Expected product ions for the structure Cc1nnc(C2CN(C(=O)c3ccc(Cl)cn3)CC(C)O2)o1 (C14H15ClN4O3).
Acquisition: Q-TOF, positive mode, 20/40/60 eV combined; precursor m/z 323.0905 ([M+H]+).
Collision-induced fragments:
111.995 100
127.051 5
139.990 41
179.038 15
197.048 67
239.059 31
281.079 4
323.091 44
